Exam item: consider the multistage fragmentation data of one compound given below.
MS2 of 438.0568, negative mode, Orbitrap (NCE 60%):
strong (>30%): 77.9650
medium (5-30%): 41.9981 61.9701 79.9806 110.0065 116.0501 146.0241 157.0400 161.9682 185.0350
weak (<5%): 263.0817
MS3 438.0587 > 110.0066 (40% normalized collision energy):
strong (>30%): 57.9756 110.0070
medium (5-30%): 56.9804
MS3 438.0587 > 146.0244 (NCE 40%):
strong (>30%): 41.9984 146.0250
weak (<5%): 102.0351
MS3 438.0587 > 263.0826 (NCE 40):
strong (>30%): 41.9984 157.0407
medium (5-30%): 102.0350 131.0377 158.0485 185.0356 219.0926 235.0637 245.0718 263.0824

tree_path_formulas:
C21H16N3O4S2- -(C16H12N2O4S)-> C5H4NS-
C21H16N3O4S2- -(C5H5NO2S2)-> C16H11N2O2-
Adduct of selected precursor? [M-H]-
Deduce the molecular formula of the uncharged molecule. C21H17N3O4S2
Structural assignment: NS(=O)(=O)c1ccc(CNC(=O)c2ccccc2-c2ncc(-c3ccccc3)o2)s1
